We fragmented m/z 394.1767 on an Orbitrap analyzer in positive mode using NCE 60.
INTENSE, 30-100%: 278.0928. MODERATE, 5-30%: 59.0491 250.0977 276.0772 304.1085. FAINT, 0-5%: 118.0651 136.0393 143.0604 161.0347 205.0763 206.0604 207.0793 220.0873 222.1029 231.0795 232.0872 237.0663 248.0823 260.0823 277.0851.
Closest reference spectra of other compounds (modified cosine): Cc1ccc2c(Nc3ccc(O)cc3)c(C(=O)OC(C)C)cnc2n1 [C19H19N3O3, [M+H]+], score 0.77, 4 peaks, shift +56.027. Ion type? [M+H]+. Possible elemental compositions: C22H23N3O4 (+1.4 ppm), C19H30ClF2NOS (-2.7 ppm), C13H30Cl2FN5O3 (-3.9 ppm); 48 CHNOPSFCl formulas within 5 ppm. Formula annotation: C22H23N3O4. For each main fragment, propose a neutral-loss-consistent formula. 278.0928 C16H12N3O2+; 276.0772 C16H10N3O2+; 59.0491 C3H7O+. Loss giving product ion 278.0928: C6H12O2. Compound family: Diazanaphthalenes / Benzodiazines. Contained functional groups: methoxy, aniline nitrogen, benzene ring, pyrimidine, alkyne. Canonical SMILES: c1nc(Nc2cccc(C#C)c2)c2cc(OCCOC)c(OCCOC)cc2n1. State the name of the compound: Erlotinib.
